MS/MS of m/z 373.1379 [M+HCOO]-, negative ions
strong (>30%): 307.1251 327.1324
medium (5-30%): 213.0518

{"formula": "C16H19F3N2O2", "fragments": "327.1324 C16H18F3N2O2-, 307.1251 C16H17F2N2O2-", "neutral_losses": "CH2O2 (formic acid from the adduct) to 327.1324", "smiles": "CC(CC(=O)N1CCC(C(N)=O)C1)c1ccc(C(F)(F)F)cc1", "name": "1-{3-[4-(trifluoromethyl)phenyl]butanoyl}pyrrolidine-3-carboxamide", "instrument": "Bruker timsTOF Pro 2", "collision_energy": "20 eV", "ccs": "183.8"}
